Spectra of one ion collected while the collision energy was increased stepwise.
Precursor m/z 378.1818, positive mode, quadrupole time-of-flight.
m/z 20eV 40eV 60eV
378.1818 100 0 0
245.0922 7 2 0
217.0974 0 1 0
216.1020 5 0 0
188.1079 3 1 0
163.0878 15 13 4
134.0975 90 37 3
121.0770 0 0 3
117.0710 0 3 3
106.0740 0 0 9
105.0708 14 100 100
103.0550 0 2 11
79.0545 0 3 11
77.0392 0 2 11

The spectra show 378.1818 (C22H24N3O3+) as the strongest signal at low energy, with 105.0708 (C8H9+) taking its place at high energy.
adduct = [M+H]+
formula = C22H23N3O3
smiles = O=C1CCc2cc(NC(=O)C3CC(=O)N(CCc4ccccc4)C3)ccc2N1
